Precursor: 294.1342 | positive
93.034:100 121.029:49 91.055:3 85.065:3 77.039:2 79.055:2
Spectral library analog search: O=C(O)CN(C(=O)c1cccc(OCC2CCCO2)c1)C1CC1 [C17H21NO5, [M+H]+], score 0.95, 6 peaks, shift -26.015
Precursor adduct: [M+H]+
Molecular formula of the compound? C15H19NO5
Structurally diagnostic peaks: 77.039 = phenyl
What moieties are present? carboxylic acid, amide, benzene ring
Identify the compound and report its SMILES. CC(NC(=O)c1cccc(OCC2CCCO2)c1)C(=O)O
What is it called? (2S)-2-({3-[(oxolan-2-yl)methoxy]phenyl}formamido)propanoic acid
MS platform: Bruker timsTOF Pro 2
CE: 60 eV
Collision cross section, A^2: 168.2
